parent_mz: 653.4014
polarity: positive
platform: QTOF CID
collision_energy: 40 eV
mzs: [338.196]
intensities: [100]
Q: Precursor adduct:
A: [2M+Na]+
Q: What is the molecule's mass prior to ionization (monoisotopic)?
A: 315.2059
Q: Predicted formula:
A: C17H25N5O
Q: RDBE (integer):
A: 8
